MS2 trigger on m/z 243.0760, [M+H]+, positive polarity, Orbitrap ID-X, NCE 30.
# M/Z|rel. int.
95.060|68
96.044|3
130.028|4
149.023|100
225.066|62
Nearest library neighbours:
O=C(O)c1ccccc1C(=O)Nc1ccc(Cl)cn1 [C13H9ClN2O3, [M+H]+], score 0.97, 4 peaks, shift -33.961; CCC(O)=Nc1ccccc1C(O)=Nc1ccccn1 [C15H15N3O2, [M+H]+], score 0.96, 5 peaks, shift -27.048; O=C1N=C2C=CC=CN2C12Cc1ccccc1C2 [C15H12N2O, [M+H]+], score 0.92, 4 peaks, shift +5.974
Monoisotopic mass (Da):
242.0691
Formulas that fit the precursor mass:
C13H10N2O3 (-1.7 ppm), C8H11ClN6O (+1.8 ppm), C7H11N6O2P (+2.5 ppm), C5H12ClFN6O2 (-2.9 ppm), C8H19ClN2S2 (+3.7 ppm); 9 CHNOPSFCl formulas within 5 ppm
Formula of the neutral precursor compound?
C13H10N2O3
Structure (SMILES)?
O=C(O)c1ccccc1C(=O)Nc1ccccn1
